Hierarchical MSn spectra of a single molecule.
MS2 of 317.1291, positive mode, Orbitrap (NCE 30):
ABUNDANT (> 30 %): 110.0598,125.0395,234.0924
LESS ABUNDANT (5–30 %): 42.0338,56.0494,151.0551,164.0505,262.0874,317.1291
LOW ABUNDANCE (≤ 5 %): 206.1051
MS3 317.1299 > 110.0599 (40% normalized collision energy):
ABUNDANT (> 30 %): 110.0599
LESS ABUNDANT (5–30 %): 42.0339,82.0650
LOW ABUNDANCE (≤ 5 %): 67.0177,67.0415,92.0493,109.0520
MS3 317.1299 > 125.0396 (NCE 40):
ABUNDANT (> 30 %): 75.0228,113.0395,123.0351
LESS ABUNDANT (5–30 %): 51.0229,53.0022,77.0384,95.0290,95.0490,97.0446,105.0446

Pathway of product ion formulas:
C17H18FN2O3+ -(C11H10FNO2)-> C6H8NO+
C17H18FN2O3+ -(C10H12N2O2)-> C7H6FO+
1. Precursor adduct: [M+H]+
2. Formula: C17H17FN2O3
3. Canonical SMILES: Cc1cc(OC2CN(C(=O)COc3ccc(F)cc3)C2)ccn1
4. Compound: 2-(4-fluorophenoxy)-1-{3-[(2-methylpyridin-4-yl)oxy]azetidin-1-yl}ethan-1-one
